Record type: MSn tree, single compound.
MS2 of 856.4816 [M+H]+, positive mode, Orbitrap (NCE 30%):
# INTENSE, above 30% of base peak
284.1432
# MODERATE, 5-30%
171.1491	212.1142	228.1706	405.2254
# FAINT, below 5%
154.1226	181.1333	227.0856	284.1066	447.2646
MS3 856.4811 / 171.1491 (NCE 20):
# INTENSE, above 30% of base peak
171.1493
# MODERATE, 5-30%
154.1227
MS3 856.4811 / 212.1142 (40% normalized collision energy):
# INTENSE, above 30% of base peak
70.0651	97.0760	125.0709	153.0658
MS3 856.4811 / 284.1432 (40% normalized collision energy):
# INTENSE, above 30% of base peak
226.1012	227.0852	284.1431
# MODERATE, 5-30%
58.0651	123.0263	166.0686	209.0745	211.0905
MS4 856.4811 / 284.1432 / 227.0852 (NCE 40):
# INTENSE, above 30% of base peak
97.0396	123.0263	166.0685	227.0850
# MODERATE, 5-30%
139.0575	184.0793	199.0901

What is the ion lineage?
C36H66N13O9S+, minus C27H47N11O8S gives C9H19N2O+
C36H66N13O9S+, minus C28H52N8O7S gives C8H14N5O2+
formula: C36H65N13O9S
smiles: [N-]=[N+]=NCC(=O)NC(CCCN=C(N)N)C(=O)NCC(=O)NCCCCCC(=O)NCCCOCCOCCOCCCNC(=O)CCCCC1SCC2NC(=O)NC21
